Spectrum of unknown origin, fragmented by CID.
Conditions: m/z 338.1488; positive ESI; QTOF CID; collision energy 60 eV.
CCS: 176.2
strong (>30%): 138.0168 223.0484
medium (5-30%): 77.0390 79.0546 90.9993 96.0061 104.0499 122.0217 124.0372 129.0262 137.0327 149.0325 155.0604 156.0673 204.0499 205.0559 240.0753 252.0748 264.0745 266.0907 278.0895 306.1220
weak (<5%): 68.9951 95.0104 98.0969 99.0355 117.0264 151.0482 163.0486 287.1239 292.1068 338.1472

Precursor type [M+H]+; M(neutral) = 338.1488 - 1.0073 = 337.1415 Da.
Got 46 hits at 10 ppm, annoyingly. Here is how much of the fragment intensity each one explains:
C12H24N3O6P +3.7 ppm, 73%
C17H18F3N3O +3.9 ppm, 95%
C15H15N9O +4.6 ppm, 77%
C7H16F5N9O +5.1 ppm, 75%
C11H20FN5O6 +5.2 ppm, 79%
Unlike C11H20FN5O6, C17H18F3N3O can explain m/z 68.9951, namely as CF3+.
C17H18F3N3O explains the most fragment signal, so it is taken as the formula (+3.9 ppm, 9 rings plus double bonds).
Sub-formulas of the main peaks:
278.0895 C14H11F3N3+, loss of C3H8O
266.0907 C13H11F3N3+, loss of C4H8O
264.0745 C13H9F3N3+, loss of C4H10O
252.0748 C12H9F3N3+, loss of C5H10O
223.0484 C11H6F3N2+, loss of C6H13NO
204.0499 C8H7F3N2O+, loss of C9H12N
155.0604 C10H7N2+, loss of C7H12F3NO
149.0325 C5H4F3N2+, loss of C12H15NO
77.0390 C6H5+, loss of C11H14F3N3O; phenyl
What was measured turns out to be OCC1CCCN(c2cc(C(F)(F)F)nc(-c3ccccc3)n2)C1, i.e. C17H18F3N3O.
